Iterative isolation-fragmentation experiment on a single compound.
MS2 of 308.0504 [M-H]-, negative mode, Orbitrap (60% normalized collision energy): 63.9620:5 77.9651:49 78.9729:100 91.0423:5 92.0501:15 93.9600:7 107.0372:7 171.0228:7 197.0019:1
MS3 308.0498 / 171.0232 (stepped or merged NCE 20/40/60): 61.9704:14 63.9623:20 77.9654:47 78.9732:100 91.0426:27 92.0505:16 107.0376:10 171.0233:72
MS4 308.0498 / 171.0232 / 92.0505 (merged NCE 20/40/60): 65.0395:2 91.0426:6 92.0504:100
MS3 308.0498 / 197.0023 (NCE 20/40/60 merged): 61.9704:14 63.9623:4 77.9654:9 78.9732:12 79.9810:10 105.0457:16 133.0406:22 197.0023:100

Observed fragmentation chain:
C13H11FN3O3S-, minus C7H4FNO gives C6H7N2O2S-, minus HNO2S gives C6H6N-
C13H11FN3O3S-, minus C6H6FN gives C7H5N2O3S-
Q: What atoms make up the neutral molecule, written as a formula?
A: C13H12FN3O3S
Q: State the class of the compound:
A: Benzene and substituted derivatives / Benzenesulfonamides
Q: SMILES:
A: c1cc(S(N)(=O)=O)ccc1NC(=O)Nc1ccc(F)cc1
